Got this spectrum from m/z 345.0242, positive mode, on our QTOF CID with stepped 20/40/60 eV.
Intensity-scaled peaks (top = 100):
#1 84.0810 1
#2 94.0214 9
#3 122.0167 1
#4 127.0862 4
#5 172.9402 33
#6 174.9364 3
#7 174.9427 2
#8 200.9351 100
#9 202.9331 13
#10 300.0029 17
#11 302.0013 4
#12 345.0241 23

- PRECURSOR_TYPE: [M+H]+
- neutral_monoisotopic_mass: 344.0172
- What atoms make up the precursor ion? C13H15BrFN2O3+
- Major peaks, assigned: 300.0029 C12H12BrFNO2+, 200.9351 C7H3BrFO+, 172.9402 C6H3BrF+, 127.0862 C6H11N2O+, 94.0214 C6H3F+
- m/z 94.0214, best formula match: C6H3F+
- Characteristic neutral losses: CH3NO (formamide (or NH3 + CO)) to 300.0029
- Formula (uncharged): C13H14BrFN2O3
- Total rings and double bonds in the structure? 7
- Functional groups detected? amide; alcohol; benzene ring; piperidine; aryl fluoride; aryl bromide
- Resolved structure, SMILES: NC(=O)C1(O)CCCN(C(=O)c2ccc(F)cc2Br)C1
- Compound: 1-(2-bromo-4-fluorobenzoyl)-3-hydroxypiperidine-3-carboxamide
